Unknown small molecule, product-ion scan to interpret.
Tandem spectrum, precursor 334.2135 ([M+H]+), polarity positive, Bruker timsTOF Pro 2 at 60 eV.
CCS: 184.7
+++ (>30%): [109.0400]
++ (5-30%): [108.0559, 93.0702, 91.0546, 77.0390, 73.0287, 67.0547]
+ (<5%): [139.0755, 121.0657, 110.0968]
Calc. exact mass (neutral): 333.2052
Any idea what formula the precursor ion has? C18H28N3O3+
From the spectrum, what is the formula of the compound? C18H27N3O3
How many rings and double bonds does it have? 7
Compound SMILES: CCC(CC)n1nc(C)cc1C(=O)NC1CC2CCC1(C(=O)O)C2
